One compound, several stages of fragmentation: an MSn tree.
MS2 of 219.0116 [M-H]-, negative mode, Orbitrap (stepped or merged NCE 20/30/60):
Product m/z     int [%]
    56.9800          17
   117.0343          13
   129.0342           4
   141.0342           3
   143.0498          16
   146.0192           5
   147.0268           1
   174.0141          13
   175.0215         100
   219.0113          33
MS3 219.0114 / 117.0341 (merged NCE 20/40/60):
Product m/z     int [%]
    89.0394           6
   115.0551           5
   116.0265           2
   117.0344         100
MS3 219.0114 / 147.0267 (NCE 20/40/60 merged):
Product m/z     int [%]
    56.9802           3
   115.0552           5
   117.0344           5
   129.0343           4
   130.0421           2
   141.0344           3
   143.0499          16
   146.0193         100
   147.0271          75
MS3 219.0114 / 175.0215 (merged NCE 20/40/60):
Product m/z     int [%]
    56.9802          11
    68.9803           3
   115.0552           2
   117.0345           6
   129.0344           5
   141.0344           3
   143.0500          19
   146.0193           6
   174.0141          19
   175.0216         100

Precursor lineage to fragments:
C11H7O3S-, minus C2O3 gives C9H7S-
C11H7O3S-, minus CO2 gives C10H7OS-
Formula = C11H8O3S
Smiles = O=C(O)c1ccc(-c2ccc(O)cc2)s1
